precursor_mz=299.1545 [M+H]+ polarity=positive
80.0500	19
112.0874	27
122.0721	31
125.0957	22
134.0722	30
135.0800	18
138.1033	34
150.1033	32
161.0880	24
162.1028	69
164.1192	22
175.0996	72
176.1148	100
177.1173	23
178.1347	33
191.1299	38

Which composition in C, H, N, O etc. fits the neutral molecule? C13H22N4O2S. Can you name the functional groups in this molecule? sulfonamide; pyrrolidine. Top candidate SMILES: S(C)(=O)(=O)N1CC(c2nc(C(C)C)n[nH]2)C(C2CC2)C1. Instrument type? Bruker timsTOF Pro 2. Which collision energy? 60 eV.
